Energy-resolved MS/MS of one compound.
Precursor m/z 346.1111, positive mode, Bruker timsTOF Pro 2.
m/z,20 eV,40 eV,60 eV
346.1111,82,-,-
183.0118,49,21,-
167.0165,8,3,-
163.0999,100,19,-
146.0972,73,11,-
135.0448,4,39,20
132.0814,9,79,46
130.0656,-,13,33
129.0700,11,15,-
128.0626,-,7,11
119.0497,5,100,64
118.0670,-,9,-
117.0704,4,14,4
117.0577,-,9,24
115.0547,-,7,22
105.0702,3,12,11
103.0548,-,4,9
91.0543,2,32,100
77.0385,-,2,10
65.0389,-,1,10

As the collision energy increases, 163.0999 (C10H13NO+) gives way to 91.0543 (C7H7+) as the dominant ion.
- By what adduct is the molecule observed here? [M+H]+
- Which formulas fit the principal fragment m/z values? 183.0118 C8H7O3S+, 163.0999 C10H13NO+, 146.0972 C10H12N+, 132.0814 C9H10N+, 130.0656 C9H8N+, 129.0700 C10H9+, 128.0626 C10H8+, 119.0497 C8H7O+
- Molecular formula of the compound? C18H19NO4S
- What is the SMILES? O=S(=O)(c1ccc2c(c1)CCO2)N1CCOC(c2ccccc2)C1
